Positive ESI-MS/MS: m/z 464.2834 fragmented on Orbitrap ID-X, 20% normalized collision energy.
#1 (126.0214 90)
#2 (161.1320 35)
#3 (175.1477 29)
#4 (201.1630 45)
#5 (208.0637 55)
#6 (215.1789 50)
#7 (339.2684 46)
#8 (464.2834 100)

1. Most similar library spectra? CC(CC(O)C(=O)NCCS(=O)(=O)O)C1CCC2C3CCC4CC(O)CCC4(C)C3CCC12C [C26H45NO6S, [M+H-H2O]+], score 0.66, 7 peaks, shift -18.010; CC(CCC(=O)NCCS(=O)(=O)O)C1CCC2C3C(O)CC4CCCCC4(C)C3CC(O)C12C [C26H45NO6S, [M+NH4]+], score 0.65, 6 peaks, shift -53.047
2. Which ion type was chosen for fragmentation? [M+H-2H2O]+
3. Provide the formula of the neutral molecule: C26H45NO6S
4. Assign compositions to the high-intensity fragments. 339.2684 C24H35O+; 215.1789 C16H23+; 208.0637 C7H14NO4S+; 201.1630 C15H21+; 175.1477 C13H19+; 161.1320 C12H17+; 126.0214 C2H8NO3S+
5. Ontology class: Steroids and steroid derivatives / Bile acids, alcohols and derivatives
6. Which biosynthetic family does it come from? Terpenoids / Steroids
7. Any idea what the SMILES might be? CC(CCC(=O)NCCS(=O)(=O)O)C1CCC2C3C(O)CC4CC(O)CCC4(C)C3CCC12C
